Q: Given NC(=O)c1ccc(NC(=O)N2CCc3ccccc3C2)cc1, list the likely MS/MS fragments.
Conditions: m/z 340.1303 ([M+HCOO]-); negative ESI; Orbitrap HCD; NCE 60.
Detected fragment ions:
strong (>30%): 92.0500 [C6H6N-] 135.0558 [C7H7N2O-] 184.0155
